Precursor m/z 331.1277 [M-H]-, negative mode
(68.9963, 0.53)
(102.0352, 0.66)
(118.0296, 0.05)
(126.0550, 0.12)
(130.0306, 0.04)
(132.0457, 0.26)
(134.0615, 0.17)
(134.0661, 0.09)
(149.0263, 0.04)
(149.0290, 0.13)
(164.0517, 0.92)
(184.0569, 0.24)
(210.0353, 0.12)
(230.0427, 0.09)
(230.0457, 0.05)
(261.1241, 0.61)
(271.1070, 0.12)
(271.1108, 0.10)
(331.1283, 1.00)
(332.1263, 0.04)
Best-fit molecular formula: C15H19F3N2O3
Groups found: methoxy; urea; benzene ring; trifluoromethyl
Elucidated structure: COc1ccc(C(NC(=O)NCC2CCCO2)C(F)(F)F)cc1
Which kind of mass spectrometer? Bruker timsTOF Pro 2
Energy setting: stepped 20/40/60 eV
CCS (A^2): 176.5
